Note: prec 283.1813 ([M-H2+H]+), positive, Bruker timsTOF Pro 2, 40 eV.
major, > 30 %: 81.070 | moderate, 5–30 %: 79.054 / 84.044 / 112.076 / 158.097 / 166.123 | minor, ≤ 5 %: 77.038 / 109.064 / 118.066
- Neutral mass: 284.1889
- What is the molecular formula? C18H24N2O
- Formula, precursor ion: C18H23N2O+
- Which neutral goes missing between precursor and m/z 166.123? C8H7N
- Which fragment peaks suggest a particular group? 77.038 = phenyl
- What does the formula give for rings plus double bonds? 8
- What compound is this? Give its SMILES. CC(CNC(=O)C1CC=CCC1)N1CCc2ccccc21
